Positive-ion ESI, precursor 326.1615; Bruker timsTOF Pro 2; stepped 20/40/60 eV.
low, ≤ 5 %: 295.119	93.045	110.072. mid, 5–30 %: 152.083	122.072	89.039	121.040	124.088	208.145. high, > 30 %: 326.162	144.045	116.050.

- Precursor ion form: [M+H]+
- Enter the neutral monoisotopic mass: 325.1539
- Identify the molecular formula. C17H19N5O2
- Rings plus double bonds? 11
- Any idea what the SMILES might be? Cc1cc(C#N)ccc1C(=O)N(C)CC1OCCC1c1ncn[nH]1
